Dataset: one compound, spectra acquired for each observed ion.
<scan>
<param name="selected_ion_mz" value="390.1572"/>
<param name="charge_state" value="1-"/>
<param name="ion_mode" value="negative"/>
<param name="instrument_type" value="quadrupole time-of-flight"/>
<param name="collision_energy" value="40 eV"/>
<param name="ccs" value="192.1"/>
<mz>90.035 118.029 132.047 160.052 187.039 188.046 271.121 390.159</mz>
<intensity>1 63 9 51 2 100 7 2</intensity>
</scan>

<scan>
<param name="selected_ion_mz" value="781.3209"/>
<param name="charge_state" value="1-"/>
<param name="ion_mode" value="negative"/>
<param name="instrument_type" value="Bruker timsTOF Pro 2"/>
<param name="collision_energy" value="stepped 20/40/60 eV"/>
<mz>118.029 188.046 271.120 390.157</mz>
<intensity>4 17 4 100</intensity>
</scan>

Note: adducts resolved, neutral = 391.1645 from 390.1572 as [M-H]-; 391.1641 from 781.3209 as [2M-H]-.
{"formula": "C21H21N5O3", "fragments": "from the [2M-H]- precursor, 390.157 C21H20N5O3-, 271.120 C14H15N4O2-, 188.046 C9H6N3O2-, 118.029 C7H4NO-", "smiles": "Cc1[nH]c2ccnn2c(=O)c1CC(=O)N1CCC(Oc2cccc(C#N)c2)CC1"}
